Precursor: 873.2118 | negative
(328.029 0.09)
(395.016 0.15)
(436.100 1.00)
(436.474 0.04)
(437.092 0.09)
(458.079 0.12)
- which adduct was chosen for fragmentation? [2M-H]-
- Give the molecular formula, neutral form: C19H23N3O5S2
- Fragment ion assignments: 436.100 C19H22N3O5S2-
- Functional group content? amide; sulfonamide; benzene ring
- Proposed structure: CNS(=O)(=O)c1ccc(C)c(C(=O)N2CCc3c(cccc3S(=O)(=O)NC)C2)c1
- Instrument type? Bruker timsTOF Pro 2
- Energy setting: 40 eV
